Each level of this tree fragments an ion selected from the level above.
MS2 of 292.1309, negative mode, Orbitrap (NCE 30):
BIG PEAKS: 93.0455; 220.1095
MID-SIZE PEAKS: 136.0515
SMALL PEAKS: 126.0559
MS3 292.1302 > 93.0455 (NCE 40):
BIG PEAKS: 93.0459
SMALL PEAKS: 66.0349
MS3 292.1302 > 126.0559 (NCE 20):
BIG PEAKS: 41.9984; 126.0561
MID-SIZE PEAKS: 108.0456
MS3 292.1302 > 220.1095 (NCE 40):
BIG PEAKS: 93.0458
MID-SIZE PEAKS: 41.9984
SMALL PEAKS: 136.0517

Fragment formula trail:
C14H18N3O4- -(C9H13NO4)-> C5H5N2-
C14H18N3O4- -(C8H10N2O2)-> C6H8NO2-
C14H18N3O4- -(C3H4O2)-> C11H14N3O2-
- Which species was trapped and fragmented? [M-H]-
- Which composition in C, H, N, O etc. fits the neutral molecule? C14H19N3O4
- Give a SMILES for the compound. Cc1cc(C(=O)N(CCC(=O)O)CC2CCCO2)ncn1
